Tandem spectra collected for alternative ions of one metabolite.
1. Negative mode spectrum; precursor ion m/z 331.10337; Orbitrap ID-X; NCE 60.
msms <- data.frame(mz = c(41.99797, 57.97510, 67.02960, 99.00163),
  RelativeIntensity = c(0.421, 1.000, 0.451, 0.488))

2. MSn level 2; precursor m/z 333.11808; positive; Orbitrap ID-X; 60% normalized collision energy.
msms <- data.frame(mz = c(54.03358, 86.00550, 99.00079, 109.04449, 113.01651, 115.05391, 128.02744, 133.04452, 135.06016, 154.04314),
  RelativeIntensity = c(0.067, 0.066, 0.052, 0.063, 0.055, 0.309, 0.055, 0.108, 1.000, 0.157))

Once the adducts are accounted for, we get 332.1106 from 331.10337 as [M-H]-, 332.1108 from 333.11808 as [M+H]+.
Formula	C16H17FN4OS
Fragments	from the [M+H]+ precursor, 154.04314 C6H8N3S+; 135.06016 C9H8F+; 133.04452 C9H6F+; 115.05391 C9H7+; 54.03358 C3H4N+
Smiles	Cc1nnc(N2CC(NC(=O)C3(c4ccc(F)cc4)CC3)C2)s1
